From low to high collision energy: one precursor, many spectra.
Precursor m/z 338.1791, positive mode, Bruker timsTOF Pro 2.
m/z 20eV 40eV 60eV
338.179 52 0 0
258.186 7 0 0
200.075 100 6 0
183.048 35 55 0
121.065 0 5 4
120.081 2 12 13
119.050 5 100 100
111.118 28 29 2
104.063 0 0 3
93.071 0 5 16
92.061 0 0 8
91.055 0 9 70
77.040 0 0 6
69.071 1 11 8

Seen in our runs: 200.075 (C9H14NO2S+) tops the low-energy scan, 119.050 (C8H7O+) tops the high-energy scan.
What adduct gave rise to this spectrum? [M+H]+. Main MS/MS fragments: 200.075 C9H14NO2S+, 183.048 C9H11O2S+, 120.081 C8H10N+, 119.050 C8H7O+, 111.118 C8H15+, 93.071 C7H9+, 91.055 C7H7+, 69.071 C5H9+. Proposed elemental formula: C18H27NO3S. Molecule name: (1s,4r)-4-ethyl-N-{[2-(methanesulfonylmethyl)phenyl]methyl}cyclohexane-1-carboxamide. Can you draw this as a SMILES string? CCC1CCC(C(=O)NCc2ccccc2CS(C)(=O)=O)CC1.
